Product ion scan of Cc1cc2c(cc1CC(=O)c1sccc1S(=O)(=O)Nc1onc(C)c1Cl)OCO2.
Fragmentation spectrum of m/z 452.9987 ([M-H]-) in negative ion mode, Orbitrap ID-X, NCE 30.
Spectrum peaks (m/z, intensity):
391.0048:100 41.9982:90 417.0203:46[C18H13N2O6S2-] 363.9939:42 131.0013:41[C4H4ClN2O-] 52.0190:24[C3H2N-] 65.9982:15[C3NO-] 452.9968:14[C18H14ClN2O6S2-] 257.0268:12 187.9473:10[C5H2NO3S2-] 284.0373:7 362.0147:7 175.0395:6 310.0527:6 320.9886:5 275.0371:5
